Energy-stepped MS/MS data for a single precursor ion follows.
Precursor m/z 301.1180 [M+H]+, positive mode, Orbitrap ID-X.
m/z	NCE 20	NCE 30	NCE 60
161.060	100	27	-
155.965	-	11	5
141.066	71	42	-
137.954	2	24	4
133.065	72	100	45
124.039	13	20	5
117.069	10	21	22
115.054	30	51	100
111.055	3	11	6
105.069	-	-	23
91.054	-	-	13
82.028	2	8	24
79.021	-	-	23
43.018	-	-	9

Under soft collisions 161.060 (C10H9O2+) leads; under hard collisions 115.054 (C9H7+) leads.
FORMULA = C16H16N2O4
SMILES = c12ccccc1CCC2(NC(=O)c1c(C)noc1C)C(=O)O
